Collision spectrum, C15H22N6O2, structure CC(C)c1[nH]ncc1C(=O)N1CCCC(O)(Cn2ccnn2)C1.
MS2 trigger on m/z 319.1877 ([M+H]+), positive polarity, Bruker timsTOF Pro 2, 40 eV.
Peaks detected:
85.0654 ; intensité 2.7 (C5H9O+) / 96.0813 ; intensité 11.3 (C6H10N+) / 109.0400 ; intensité 3.8 (C5H5N2O+) / 109.0766 ; intensité 4.1 (C6H9N2+) / 114.0920 ; intensité 6.0 (C6H12NO+) / 119.0609 ; intensité 7.3 (C7H7N2+) / 137.0716 ; intensité 100.0 (C7H9N2O+) / 183.1249 ; intensité 8.1 (C8H15N4O+)
CCS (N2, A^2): 173.4
